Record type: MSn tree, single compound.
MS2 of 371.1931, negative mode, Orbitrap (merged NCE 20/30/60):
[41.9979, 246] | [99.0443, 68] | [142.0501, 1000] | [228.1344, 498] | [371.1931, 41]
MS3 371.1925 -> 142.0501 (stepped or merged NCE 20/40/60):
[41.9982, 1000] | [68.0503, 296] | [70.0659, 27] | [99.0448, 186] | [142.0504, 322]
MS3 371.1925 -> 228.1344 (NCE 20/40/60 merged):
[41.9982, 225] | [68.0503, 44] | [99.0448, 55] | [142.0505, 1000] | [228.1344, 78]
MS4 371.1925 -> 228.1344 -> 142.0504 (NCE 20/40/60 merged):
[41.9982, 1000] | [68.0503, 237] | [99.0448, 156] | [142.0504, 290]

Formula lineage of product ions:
C16H27N4O6- -(C10H19N3O3)-> C6H8NO3-
C16H27N4O6- -(C6H9NO3)-> C10H18N3O3- -(C4H10N2)-> C6H8NO3-
{"adduct": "[M-H]-", "formula": "C16H28N4O6", "smiles": "CC(C)C(NC(=O)N1CCN(C(=O)NC(C(=O)O)C(C)C)CC1)C(=O)O"}
